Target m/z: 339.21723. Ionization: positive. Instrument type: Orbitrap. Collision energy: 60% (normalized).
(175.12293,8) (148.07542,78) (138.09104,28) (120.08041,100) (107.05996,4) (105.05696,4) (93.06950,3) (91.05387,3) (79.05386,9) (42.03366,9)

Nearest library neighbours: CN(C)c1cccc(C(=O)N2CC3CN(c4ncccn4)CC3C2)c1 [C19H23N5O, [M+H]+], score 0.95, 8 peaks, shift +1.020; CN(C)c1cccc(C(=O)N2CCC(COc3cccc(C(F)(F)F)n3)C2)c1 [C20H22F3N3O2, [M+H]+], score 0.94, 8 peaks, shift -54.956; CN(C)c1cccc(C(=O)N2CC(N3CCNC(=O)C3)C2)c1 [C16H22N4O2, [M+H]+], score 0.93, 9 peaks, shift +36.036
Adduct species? [M+H]+
Neutral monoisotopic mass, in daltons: 338.2107
Formula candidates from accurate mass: C12H30N6O3S (-0.2 ppm), C15H26F4N4 (+1.8 ppm), C19H30O5 (+1.9 ppm), C20H26N4O (-2.1 ppm), C13H31N4O4P (+4.9 ppm); 13 CHNOPSFCl formulas within 5 ppm
Molecular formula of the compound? C20H26N4O
Annotated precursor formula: C20H27N4O+
MS2 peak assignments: 148.07542 C9H10NO+; 120.08041 C8H10N+; 42.03366 C2H4N+
What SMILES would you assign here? c1ccnc(N2CCC(CNC(=O)c3cccc(N(C)C)c3)CC2)c1
